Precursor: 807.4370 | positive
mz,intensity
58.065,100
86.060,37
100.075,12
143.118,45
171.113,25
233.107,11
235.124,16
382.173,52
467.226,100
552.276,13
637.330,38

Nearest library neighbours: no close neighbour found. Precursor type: [M+H]+. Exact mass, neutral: 806.4291. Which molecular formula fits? C42H56F2N8O6. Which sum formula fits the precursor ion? C42H57F2N8O6+. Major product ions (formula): 637.330 C34H43F2N6O4+; 467.226 C26H29F2N4O2+; 382.173 C22H22F2N3O+; 143.118 C7H15N2O+; 58.065 C3H8N+. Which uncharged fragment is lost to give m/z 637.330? C8H14N2O2. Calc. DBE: 18. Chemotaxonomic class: Carboxylic acids and derivatives / Amino acids, peptides, and analogues. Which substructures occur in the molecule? amide; alcohol; secondary amine; benzene ring; indole; pyrrolidine; aryl fluoride. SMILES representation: CCC(NC(=O)C(C)NC)C(=O)N1CC(O)CC1Cc1c(-c2[nH]c3cc(F)ccc3c2CC2CC(O)CN2C(=O)C(CC)NC(=O)C(C)NC)[nH]c2cc(F)ccc12. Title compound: Birinapant. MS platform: Orbitrap ID-X. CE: 30% (normalized).
